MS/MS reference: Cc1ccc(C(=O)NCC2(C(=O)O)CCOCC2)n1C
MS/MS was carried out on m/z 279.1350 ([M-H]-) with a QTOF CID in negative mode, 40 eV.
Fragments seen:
94.0652:17[C6H8N-] 129.0559:16[C6H9O3-] 137.0719:100[C7H9N2O-] 279.1347:3[C14H19N2O4-]
